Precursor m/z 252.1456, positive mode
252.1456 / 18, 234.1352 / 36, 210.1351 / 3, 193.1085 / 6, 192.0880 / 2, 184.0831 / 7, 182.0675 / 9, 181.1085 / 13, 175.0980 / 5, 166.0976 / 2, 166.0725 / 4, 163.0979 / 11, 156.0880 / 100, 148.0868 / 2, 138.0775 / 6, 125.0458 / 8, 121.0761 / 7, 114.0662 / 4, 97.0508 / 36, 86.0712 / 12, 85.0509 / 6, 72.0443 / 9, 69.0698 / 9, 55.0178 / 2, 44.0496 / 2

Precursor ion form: [M+H]+
Q: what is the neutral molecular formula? C11H17N5O2
Fragment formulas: 234.1352 C11H16N5O+, 182.0675 C6H8N5O2+, 181.1085 C8H13N4O+, 163.0979 C8H11N4+, 156.0880 C5H10N5O+, 97.0508 C3H5N4+, 72.0443 C3H6NO+, 69.0698 C5H9+
SMILES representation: CNC(=O)Cn1cnc(NC(=O)CCC2CC2)n1
MS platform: Orbitrap ID-X
CE: NCE 30
